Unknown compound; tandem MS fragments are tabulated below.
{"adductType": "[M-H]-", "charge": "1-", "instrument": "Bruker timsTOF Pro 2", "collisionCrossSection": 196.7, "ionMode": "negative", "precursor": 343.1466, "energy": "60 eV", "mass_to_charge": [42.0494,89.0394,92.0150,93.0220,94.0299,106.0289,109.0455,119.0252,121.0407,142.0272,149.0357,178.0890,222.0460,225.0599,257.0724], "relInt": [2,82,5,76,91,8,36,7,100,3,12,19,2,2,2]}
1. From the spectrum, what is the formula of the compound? C19H21FN2O3
2. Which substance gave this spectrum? 3-fluoro-4-methyl-N-{[2-(oxan-4-yloxy)pyridin-4-yl]methyl}benzamide
3. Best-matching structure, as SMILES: c1cc(C)c(F)cc1C(=O)NCc1ccnc(OC2CCOCC2)c1
